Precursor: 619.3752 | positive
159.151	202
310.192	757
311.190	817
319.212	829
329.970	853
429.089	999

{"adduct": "[2M+H]+", "formula": "C19H23N3O", "fragments": "310.192 C19H24N3O+", "smiles": "CC1(C(=O)NCc2cccc(-c3ccccn3)c2)CCCCN1", "instrument": "Bruker timsTOF Pro 2", "collision_energy": "40 eV", "ccs": "234.1"}
